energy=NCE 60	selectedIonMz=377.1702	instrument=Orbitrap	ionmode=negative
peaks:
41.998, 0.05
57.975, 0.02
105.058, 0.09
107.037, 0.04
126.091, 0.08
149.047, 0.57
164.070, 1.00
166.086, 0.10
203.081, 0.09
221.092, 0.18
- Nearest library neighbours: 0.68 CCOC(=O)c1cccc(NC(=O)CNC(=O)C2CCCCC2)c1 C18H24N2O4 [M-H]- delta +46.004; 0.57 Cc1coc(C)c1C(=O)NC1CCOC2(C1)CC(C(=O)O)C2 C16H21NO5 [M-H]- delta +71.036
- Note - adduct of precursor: [M+HCOO]-
- From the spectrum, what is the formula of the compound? C18H24N2O4
- Which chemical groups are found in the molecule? ester; amide; methoxy; benzene ring
- Structural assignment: O=C(OC)c1ccc(NC(=O)CNC(=O)C2CCCCC2)c(C)c1
